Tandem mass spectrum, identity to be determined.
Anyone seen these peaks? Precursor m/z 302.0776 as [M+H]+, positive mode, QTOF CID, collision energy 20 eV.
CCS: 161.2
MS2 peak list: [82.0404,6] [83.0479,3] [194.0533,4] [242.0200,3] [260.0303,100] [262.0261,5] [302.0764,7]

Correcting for [M+H]+, the parent compound comes out at 302.0776 - 1.0073 = 301.0703 Da.
Mass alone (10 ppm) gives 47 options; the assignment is C12H13F2N3O2S, error +2.2 ppm, RDBE 7.
Fragment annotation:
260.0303 C9H8F2N3O2S+, loss of propene (C3H6)
82.0404 C3H4N3+, loss of C9H10F2O2S
Putative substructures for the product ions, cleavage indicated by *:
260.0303 *n1nccc1NS(=O)(=O)c1ccc(F)cc1F
82.0404 *Nc1ccnn1*
Identified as CC(C)n1nccc1NS(=O)(=O)c1ccc(F)cc1F (molecular formula C12H13F2N3O2S).
